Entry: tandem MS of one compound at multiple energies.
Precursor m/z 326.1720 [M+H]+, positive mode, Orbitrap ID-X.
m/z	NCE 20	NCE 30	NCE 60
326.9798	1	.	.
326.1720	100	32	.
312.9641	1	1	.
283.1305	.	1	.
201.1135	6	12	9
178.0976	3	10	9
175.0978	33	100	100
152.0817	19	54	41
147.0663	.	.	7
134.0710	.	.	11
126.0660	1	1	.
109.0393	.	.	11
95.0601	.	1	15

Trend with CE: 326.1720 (C16H20N7O+) dominant early, 175.0978 (C9H11N4+) dominant late.
{"fragments": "201.1135 C11H13N4+, 175.0978 C9H11N4+, 152.0817 C7H10N3O+, 134.0710 C7H8N3+, 109.0393 C5H5N2O+", "formula": "C16H19N7O", "smiles": "COc1ccnc(N2CCN(c3nccn4nc(C)cc34)CC2)n1", "name": "4-methoxy-2-(4-{2-methylpyrazolo[1,5-a]pyrazin-4-yl}piperazin-1-yl)pyrimidine"}
